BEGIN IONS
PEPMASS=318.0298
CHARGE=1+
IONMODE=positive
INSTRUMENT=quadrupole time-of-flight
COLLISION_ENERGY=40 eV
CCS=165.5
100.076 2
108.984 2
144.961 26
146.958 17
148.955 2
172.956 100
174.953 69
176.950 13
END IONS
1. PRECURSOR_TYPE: [M+H]+
2. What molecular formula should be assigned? C13H13Cl2NO4
3. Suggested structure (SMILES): COC1(C(=O)O)CCN(C(=O)c2cccc(Cl)c2Cl)C1
